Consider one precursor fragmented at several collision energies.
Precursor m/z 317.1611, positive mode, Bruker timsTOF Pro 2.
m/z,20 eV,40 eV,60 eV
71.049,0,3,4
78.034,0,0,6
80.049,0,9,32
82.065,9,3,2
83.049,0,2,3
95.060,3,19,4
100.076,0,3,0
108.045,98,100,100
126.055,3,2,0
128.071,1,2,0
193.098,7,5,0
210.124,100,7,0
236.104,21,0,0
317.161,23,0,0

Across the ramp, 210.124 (C10H16N3O2+) is the base peak at the low end and 108.045 (C6H6NO+) at the high end.
1. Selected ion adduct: [M+H]+
2. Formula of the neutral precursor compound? C16H20N4O3
3. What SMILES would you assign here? Cc1cc[nH]c1C(=O)NCC1CCOC1c1nc(C2CC2)no1
